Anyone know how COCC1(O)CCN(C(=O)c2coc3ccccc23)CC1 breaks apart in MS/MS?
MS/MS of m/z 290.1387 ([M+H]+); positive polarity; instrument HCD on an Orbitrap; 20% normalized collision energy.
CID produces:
m/z	intensité
145.0282	100
272.1283	43
240.1019	28
290.1391	18
96.0805	7
128.1068	4
